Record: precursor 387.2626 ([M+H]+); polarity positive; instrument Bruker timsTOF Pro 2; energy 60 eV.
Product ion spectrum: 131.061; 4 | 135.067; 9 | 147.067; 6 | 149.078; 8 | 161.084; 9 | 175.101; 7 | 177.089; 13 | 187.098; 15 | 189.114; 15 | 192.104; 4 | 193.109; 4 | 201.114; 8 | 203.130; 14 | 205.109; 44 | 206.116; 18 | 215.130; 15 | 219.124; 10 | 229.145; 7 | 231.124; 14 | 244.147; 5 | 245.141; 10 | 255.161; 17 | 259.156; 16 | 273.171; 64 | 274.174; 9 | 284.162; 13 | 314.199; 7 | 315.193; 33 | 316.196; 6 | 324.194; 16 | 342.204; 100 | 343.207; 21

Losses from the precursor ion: C2H7N (dimethylamine or ethylamine) to 342.204
Which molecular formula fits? C19H30N8O
Suggested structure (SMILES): CN(C)CC1CC(O)CN1c1cc(N2CCC(Cn3cncn3)CC2)ncn1
